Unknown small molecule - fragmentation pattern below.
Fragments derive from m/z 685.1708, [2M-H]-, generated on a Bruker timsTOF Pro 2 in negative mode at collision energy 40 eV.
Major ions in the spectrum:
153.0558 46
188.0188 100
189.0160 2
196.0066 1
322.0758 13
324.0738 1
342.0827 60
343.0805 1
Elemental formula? C15H18FNO5S
Can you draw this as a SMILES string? C1CCCC1(CC(=O)Nc1cc(S(C)(=O)=O)ccc1F)C(=O)O
